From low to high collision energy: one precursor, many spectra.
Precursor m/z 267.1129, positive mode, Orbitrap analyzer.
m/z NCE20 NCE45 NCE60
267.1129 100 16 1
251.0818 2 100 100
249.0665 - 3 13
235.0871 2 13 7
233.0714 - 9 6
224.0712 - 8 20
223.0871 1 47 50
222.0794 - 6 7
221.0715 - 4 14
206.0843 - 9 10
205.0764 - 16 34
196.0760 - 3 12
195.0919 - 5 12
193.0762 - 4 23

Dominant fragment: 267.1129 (C16H15N2O2+) at low energy, 251.0818 (C15H11N2O2+) at high energy.
{"adduct": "[M+H]+", "formula": "C16H14N2O2", "smiles": "COc1ccc(C=C(C#N)c2cccnc2)cc1OC"}
